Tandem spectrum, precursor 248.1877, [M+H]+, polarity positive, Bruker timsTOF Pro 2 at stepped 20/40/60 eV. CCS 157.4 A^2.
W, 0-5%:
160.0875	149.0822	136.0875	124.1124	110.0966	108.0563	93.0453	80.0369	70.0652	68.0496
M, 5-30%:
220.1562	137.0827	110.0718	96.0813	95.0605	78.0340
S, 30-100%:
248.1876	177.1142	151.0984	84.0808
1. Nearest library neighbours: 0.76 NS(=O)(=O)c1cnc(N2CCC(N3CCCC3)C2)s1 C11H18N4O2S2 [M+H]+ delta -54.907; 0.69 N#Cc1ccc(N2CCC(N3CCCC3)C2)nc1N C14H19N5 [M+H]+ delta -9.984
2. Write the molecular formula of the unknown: C13H21N5
3. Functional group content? tertiary amine; pyrrolidine
4. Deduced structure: Cc1nnc(N2CCC(N3CCCC3)C2)nc1C
